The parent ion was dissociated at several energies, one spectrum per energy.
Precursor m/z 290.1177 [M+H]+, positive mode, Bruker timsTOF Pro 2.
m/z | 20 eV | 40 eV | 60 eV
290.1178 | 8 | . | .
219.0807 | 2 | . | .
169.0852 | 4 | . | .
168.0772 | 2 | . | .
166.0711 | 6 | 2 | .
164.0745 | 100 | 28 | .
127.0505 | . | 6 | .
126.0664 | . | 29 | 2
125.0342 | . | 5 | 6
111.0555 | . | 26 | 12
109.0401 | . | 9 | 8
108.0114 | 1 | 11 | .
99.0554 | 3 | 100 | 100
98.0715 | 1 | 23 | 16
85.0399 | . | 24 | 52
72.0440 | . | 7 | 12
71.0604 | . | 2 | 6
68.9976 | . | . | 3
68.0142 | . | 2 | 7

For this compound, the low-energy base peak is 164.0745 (C6H14NO2S+) and the high-energy base peak is 99.0554 (C4H7N2O+).
formula: C11H19N3O4S
smiles: CCCCS(=O)(=O)N(C)CC(=O)Nc1cc(C)on1
